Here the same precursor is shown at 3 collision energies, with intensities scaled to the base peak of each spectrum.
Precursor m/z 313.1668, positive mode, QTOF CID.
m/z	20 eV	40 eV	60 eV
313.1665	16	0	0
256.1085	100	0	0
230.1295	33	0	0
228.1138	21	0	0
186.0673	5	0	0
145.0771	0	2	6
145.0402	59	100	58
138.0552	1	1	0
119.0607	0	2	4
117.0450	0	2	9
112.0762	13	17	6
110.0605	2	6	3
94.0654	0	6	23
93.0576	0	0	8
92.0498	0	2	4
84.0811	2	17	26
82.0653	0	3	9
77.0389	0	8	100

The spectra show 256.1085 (C14H14N3O2+) as the strongest signal at low energy, with 77.0389 (C6H5+) taking its place at high energy.
adduct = [M+H]+
formula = C17H20N4O2
smiles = C=CCNC(=O)N1CCC(c2nc(-c3ccccc3)no2)CC1
